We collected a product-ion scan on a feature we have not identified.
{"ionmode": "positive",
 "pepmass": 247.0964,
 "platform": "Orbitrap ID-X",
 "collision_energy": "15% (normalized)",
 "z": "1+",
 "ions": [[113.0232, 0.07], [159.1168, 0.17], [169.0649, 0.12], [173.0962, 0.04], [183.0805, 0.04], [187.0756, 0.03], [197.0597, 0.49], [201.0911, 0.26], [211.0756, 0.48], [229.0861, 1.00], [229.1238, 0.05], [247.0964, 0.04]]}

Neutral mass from [M+H]+: 247.0964 - 1.0073 = 246.0891 Da.
Of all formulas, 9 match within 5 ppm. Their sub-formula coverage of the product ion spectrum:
C14H14O4 -0.3 ppm, 63%
C12H16F2OS +0.5 ppm, 45%
C6H16ClFN4O3 -1.5 ppm, 53%
C7H14N6O2S -3.1 ppm, 54%
C8H15N4O3P +3.8 ppm, 9%
In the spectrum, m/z 159.1168 is attributed to C12H15+ from C14H14O4, which C7H14N6O2S cannot reproduce.
C14H14O4 was retained as the molecular formula: -0.3 ppm, RDBE 8, best fragment agreement.
Subformula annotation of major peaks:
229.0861 C14H13O3+, loss of water (H2O)
211.0756 C14H11O2+, loss of two waters (H4O2)
201.0911 C13H13O2+, loss of formic acid (or H2O + CO) (CH2O2)
197.0597 C13H9O2+, loss of CH6O2
169.0649 C12H9O+, loss of C2H6O3
159.1168 C12H15+, loss of C2O4
113.0232 C5H5O3+, loss of C9H10O
The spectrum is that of (2S,3S)-3-hydroxy-4-methoxy-2-[(E)-2-phenylethenyl]-2,3-dihydropyran-6-one, C14H14O4, SMILES COC1=CC(=O)OC(C=Cc2ccccc2)C1O.
